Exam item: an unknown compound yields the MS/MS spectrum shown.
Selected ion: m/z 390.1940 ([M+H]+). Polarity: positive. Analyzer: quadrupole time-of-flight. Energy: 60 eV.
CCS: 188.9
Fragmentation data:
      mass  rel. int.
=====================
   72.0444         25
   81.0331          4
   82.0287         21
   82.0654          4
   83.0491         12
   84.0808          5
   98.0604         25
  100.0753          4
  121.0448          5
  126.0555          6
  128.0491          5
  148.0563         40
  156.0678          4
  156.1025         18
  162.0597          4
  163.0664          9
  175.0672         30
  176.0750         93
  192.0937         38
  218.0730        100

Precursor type [M+H]+; M(neutral) = 390.1940 - 1.0073 = 389.1867 Da.
Neutral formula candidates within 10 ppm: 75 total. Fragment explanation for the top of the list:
C20H28N3O3P -0.3 ppm, 90%
C10H26F2N9O3P +0.8 ppm, 95%
C19H24FN5O3 +1.0 ppm, 100%
C13H25FN9O2P +3.7 ppm, 100%
C19H27N5O2S -4.7 ppm, 78%
Parsimony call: C19H24FN5O3 (+1.0 ppm, RDBE 10) beats C13H25FN9O2P, which covers the fragments equally but needs more heteroatom kinds.
Fragment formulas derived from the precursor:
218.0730 C11H9FN3O+, loss of C8H16N2O2
192.0937 C10H11FN3+, loss of C9H14N2O3
176.0750 C10H9FN2+, loss of C9H16N3O3
175.0672 C10H8FN2+, loss of C9H17N3O3
156.1025 C8H14NO2+, loss of C11H11FN4O
98.0604 C5H8NO+, loss of C14H17FN4O2
83.0491 C5H7O+, loss of C14H18FN5O2
82.0287 C4H4NO+, loss of C15H21FN4O2
72.0444 C3H6NO+, loss of C16H19FN4O2
These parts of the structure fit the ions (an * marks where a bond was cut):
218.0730 *C(=O)NCc1ccc(-n2ccnc2)c(F)c1
192.0937 *NCc1ccc(-n2ccnc2)c(F)c1
176.0750 *Cc1ccc(-n2ccnc2)c(F)c1
175.0672 *Cc1ccc(-n2ccnc2)c(F)c1
The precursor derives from 5-{[({[3-fluoro-4-(1H-imidazol-1-yl)phenyl]methyl}carbamoyl)amino]methyl}-N,N-dimethyloxolane-2-carboxamide (C19H24FN5O3), SMILES CN(C)C(=O)C1CCC(CNC(=O)NCc2ccc(-n3ccnc3)c(F)c2)O1.
